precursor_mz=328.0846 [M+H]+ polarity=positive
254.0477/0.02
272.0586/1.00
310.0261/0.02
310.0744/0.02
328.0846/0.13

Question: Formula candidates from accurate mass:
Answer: C9H15ClF5N3O2 (+0.1 ppm), C17H14ClN3O2 (-0.4 ppm), C13H12F3N5S (+2.4 ppm); 32 CHNOPSFCl formulas within 5 ppm
Question: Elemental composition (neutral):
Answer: C17H14ClN3O2
Question: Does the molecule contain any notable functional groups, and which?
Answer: amide; benzene ring; aryl chloride
Question: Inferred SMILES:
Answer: CCC(=O)Nc1ccccc1-c1nc2cc(Cl)ccc2[nH]c1=O
Question: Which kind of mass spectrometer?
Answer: Orbitrap ID-X
Question: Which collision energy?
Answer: 15% (normalized)
